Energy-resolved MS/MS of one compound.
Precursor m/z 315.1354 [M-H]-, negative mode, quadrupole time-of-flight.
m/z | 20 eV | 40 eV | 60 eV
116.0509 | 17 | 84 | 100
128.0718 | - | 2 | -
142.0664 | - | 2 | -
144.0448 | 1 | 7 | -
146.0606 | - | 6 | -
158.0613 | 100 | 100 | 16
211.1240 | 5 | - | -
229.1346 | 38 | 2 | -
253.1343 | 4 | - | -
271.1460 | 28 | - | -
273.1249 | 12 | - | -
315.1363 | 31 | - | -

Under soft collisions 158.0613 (C10H8NO-) leads; under hard collisions 116.0509 (C8H6N-) leads.
fragments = 273.1249 C15H17N2O3-; 271.1460 C16H19N2O2-; 229.1346 C14H17N2O-; 158.0613 C10H8NO-; 116.0509 C8H6N-
formula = C17H20N2O4
smiles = CC(=O)N1c2ccccc2CC1C(=O)N(CC(=O)O)CC1CC1
name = 2-{1-[(2S)-1-acetyl-2,3-dihydro-1H-indol-2-yl]-N-(cyclopropylmethyl)formamido}acetic acid
